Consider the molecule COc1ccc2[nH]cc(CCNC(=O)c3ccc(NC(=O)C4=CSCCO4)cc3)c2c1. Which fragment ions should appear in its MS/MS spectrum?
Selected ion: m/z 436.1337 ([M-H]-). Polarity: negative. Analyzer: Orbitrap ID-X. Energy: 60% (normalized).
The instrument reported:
41.9980:6[CNO-] 58.9955:3[C2H3S-] 60.9747:12 72.9747:100[C2HOS-] 144.0447:5 145.0524:3 161.0347:15 319.0953:3 334.1186:2[C19H16N3O3-]
